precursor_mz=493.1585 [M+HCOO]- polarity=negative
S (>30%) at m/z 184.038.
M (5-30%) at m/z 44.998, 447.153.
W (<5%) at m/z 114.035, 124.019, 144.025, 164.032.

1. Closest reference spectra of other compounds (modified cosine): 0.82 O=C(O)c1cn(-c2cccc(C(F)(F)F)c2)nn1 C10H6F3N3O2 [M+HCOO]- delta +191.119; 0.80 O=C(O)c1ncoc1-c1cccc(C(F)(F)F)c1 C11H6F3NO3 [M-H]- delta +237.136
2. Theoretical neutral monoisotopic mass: 448.1610
3. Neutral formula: C23H23F3N2O4
4. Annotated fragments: 447.153 C23H22F3N2O4-; 184.038 C9H5F3N-; 144.025 C9H3FN-
5. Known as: TG6-10-1
6. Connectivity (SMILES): COc1cc(C=CC(=O)NCCn2c(C(F)(F)F)cc3ccccc32)cc(OC)c1OC
7. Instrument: Orbitrap ID-X, MSn scans merged into one pseudo-MS2
8. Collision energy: NCE 15/20/40/60 merged
